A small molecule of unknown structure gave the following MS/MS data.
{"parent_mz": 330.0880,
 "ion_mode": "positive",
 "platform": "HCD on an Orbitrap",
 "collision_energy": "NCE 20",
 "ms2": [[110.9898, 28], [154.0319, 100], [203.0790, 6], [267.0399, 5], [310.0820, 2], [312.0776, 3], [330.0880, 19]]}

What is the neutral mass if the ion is [M+H]+? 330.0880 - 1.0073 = 329.0807 Da.
How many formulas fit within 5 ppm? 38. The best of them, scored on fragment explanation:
C12H11N9OS 0.0 ppm, 95%
C14H14F3N3OS -0.7 ppm, 100%
C9H20N3O6PS -1.0 ppm, 95%
C9H12FN9O2S -3.5 ppm, 93%
C11H15N5O5S +4.1 ppm, 93%
m/z 267.0399 cannot arise from C12H11N9OS, but from C14H14F3N3OS it is readily C12H9F2N2OS+.
Selected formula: C14H14F3N3OS (error -0.7 ppm, RDBE 8).
Product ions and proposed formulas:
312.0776 C14H13F3N3S+, loss of water (H2O)
267.0399 C12H9F2N2OS+, loss of C2H6FN
203.0790 C9H10F3N2+, loss of C5H5NOS
154.0319 C7H8NOS+, loss of C7H7F3N2
110.9898 C5H3OS+, loss of C9H12F3N3
Which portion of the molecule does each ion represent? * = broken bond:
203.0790 *CCn1nc(C(F)(F)F)cc1C1CC1
154.0319 *CCNC(=O)c1ccsc1
110.9898 *C(=O)c1ccsc1
Correct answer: O=C(NCCn1nc(C(F)(F)F)cc1C1CC1)c1ccsc1 with formula C14H14F3N3OS
